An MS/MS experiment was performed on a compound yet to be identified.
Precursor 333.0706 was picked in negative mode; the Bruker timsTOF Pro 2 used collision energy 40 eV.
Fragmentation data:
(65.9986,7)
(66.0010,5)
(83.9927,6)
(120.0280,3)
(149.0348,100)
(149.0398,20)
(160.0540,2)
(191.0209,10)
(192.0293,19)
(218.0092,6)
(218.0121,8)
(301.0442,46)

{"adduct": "[M-H]-", "neutral_mass": "334.0787", "precursor_ion": "C16H14FN2O3S-", "fragments": "301.0442 C15H10FN2O2S-; 192.0293 C10H7FNS-; 191.0209 C10H6FNS-", "neutral_losses": "CH4O (methanol) to 301.0442", "formula": "C16H15FN2O3S", "rdbe": "10", "groups": "ester; amide; methoxy; benzene ring; thiazole; aryl fluoride", "smiles": "COC(=O)C1(NC(=O)Cc2nc(-c3ccc(F)cc3)cs2)CC1"}
